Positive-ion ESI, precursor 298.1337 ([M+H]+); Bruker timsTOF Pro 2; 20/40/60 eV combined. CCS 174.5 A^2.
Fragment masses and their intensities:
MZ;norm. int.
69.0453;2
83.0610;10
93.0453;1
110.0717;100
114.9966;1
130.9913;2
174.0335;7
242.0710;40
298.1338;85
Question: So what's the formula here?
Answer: C12H19N5O2S
Question: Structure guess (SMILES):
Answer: Cc1cc(NS(=O)(=O)c2cnn(C(C)(C)C)c2)n(C)n1
Question: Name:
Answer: 1-tert-butyl-N-(1,3-dimethyl-1H-pyrazol-5-yl)-1H-pyrazole-4-sulfonamide
